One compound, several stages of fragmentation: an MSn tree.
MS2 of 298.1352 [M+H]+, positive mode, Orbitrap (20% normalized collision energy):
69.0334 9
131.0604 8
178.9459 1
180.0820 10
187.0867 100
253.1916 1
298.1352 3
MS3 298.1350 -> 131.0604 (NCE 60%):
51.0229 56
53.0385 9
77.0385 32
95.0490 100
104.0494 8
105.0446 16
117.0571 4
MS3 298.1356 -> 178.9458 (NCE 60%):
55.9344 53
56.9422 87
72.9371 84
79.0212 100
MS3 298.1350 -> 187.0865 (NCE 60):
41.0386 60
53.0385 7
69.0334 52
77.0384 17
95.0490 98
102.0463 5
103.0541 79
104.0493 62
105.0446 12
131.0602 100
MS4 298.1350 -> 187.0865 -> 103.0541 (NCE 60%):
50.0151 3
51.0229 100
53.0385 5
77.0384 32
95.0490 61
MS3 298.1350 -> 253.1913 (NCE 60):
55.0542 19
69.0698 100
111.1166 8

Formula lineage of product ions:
C17H17FN3O+ -(C9H10FNO)-> C8H7N2+
C17H17FN3O+ -(C6H6FN)-> C11H11N2O+
- Anyone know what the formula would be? C17H16FN3O
- Which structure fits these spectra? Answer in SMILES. CC(Cn1ncc2ccccc21)C(=O)Nc1ccc(F)cc1
